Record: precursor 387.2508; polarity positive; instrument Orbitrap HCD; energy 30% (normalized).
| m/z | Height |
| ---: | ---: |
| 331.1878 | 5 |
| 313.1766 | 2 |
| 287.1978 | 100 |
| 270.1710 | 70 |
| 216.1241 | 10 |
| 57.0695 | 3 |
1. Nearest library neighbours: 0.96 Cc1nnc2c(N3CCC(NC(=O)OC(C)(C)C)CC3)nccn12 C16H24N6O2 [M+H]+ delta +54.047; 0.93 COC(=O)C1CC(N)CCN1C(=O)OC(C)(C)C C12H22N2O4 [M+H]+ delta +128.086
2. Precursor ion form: [M+H]+
3. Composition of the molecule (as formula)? C20H30N6O2
4. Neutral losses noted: C4H8 (butene) to 331.1878; C5H8O2 (a Boc group, as isobutene + CO2) to 287.1978
5. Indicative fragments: 57.0695 = butyl cation
6. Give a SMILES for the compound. Cc1nn(-c2nccnc2N2CCC(NC(=O)OC(C)(C)C)CC2)c(C)c1C
